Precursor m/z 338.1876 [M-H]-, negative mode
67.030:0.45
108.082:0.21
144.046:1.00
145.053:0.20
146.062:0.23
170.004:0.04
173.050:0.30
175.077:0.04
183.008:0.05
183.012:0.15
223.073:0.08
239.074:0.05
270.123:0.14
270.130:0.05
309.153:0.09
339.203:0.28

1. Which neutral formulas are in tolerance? C20H25N3O2 (+0.6 ppm), C13H25N9S (-1.4 ppm), C17H29ClF3N (+2.4 ppm), C8H22F5N9 (+9.0 ppm); 28 CHNOPSFCl formulas within 10 ppm
2. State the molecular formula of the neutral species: C20H25N3O2
3. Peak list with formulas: 175.077 C11H11O2-, 173.050 C10H7NO2-, 146.062 C9H8NO-, 144.046 C9H6NO-, 67.030 C3H3N2-
4. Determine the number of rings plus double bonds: 10
5. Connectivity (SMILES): CCOc1ccc(C2CC2NC(=O)c2ccnn2C2CCCC2)cc1
6. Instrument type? Bruker timsTOF Pro 2
7. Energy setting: 40 eV
8. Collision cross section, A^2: 210.9
